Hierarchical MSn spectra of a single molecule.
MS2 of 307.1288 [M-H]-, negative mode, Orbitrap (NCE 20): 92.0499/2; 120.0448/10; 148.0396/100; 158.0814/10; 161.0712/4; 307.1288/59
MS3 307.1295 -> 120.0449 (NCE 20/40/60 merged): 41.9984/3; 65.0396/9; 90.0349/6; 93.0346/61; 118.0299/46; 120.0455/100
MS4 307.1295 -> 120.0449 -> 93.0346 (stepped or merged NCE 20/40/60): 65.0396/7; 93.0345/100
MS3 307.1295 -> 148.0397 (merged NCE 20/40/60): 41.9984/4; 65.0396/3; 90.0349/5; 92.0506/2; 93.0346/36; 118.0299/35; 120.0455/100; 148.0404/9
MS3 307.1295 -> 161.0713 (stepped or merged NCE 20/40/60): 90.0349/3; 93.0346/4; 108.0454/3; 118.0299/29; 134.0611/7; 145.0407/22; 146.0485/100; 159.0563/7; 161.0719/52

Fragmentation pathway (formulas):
C15H19N2O5- -(C8H13NO4)-> C7H6NO- -(CHN)-> C6H5O-
C15H19N2O5- -(C7H13NO3)-> C8H6NO2-
C15H19N2O5- -(C6H10O4)-> C9H9N2O-
1. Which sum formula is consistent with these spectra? C15H20N2O5
2. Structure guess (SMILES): COCCC(C)(O)CNC(=O)Cn1c(=O)oc2ccccc21
